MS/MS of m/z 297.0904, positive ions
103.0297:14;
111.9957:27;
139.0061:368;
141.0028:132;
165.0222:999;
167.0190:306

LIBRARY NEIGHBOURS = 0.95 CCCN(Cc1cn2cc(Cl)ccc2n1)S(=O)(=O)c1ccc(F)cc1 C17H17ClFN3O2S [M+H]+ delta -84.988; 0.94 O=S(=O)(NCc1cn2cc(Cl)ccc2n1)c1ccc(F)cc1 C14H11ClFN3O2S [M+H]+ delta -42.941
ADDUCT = [M+H]+
CANDIDATE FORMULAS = C16H13ClN4 (+0.8 ppm), C14H17O5P (+6.0 ppm), C12H21ClO4S (-6.0 ppm), C15H14F2O4 (-9.8 ppm), C16H18ClFS (+10.0 ppm); 50 CHNOPSFCl formulas within 10 ppm
FORMULA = C16H13ClN4
FRAGMENTS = 165.0222 C8H6ClN2+
GROUPS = secondary amine; nitrile; benzene ring; pyridine; imidazole; aryl chloride
SMILES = N#Cc1ccc(CNCc2cn3cc(Cl)ccc3n2)cc1
INSTRUMENT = Bruker timsTOF Pro 2
COLLISION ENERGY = 40 eV
CCS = 162.9
